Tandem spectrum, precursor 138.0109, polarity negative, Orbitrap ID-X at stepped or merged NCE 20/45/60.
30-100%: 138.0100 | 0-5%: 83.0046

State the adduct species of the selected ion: [M-H]-
Candidate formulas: C5H2FN3O (-0.1 ppm)
Elemental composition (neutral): C5H2FN3O
